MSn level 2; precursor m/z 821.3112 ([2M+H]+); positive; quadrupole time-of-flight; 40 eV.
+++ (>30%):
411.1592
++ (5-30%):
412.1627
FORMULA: C22H23ClN4O2
